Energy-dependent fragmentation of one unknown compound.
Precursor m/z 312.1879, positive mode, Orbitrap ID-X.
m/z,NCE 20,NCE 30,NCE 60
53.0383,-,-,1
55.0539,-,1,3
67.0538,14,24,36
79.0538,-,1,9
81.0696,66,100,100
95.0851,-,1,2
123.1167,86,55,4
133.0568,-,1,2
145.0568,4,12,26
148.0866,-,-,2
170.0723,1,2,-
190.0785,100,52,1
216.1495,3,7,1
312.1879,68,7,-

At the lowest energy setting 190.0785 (C7H10F2N3O+) is the base peak; at the highest, 81.0696 (C6H9+) is.
Adduct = [M+H]+
Fragments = 190.0785 C7H10F2N3O+, 145.0568 C6H7F2N2+, 123.1167 C9H15+, 81.0696 C6H9+, 67.0538 C5H7+
Formula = C16H23F2N3O
Smiles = n1(CC(=O)NC(C)C2CC3CCC2C3)nc(C(F)F)cc1C
